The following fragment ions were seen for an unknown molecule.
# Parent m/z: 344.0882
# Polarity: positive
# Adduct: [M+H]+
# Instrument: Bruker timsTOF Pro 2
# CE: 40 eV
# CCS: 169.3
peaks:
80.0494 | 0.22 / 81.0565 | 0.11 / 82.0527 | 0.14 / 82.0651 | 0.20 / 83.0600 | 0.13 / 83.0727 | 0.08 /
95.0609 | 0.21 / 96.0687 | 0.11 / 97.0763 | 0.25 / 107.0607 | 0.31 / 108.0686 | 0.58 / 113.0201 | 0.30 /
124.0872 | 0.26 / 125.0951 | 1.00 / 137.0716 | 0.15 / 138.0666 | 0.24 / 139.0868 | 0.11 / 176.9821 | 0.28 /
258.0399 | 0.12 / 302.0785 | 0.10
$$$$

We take [M+H]+, so the intact neutral weighs 344.0882 - 1.0073 = 343.0809 Da.
92 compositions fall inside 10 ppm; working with C14H15F2N3O3S (+2.1 ppm; RDBE 8).
Breaking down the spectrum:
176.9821 C6H3F2O2S+, loss of C8H13N3O
138.0666 C6H8N3O+, loss of C8H8F2O2S
124.0872 C6H10N3+, loss of C8H6F2O3S
113.0201 C6H3F2+, loss of C8H13N3O3S
108.0686 C6H8N2+, loss of C8H8F2NO3S
107.0607 C6H7N2+, loss of C8H9F2NO3S
97.0763 C5H9N2+, loss of C9H7F2NO3S
95.0609 C5H7N2+, loss of C9H9F2NO3S
80.0494 C5H6N+, loss of C9H10F2N2O3S
With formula C14H15F2N3O3S, the structure that explains the spectrum is Cc1nc(C2CCN(S(=O)(=O)c3ccc(F)c(F)c3)CC2)no1.
